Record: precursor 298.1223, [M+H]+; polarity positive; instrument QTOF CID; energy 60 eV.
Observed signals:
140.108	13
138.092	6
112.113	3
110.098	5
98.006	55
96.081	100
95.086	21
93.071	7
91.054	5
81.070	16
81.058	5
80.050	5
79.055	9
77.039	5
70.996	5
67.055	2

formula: C13H19N3O3S
smiles: O=C(O)CCC1CCCN(C(=O)NCc2cscn2)C1
